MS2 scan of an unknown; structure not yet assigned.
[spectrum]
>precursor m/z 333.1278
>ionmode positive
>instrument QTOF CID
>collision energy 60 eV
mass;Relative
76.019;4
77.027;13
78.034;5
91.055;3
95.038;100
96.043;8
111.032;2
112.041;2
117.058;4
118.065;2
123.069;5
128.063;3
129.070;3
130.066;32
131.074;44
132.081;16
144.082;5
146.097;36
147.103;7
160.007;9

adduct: [M+H]+
neutral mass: 332.1195
precursor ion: C17H21N2O3S+
fragments: 146.097 C10H12N+; 131.074 C9H9N+; 130.066 C9H8N+; 95.038 C5H5NO+; 77.027 C5H3N+
formula: C17H20N2O3S
groups: aniline nitrogen; sulfonamide; benzene ring; pyridine
smiles: C1Cc2ccc(C)cc2N(S(=O)(=O)c2ccc(OCC)nc2)C1
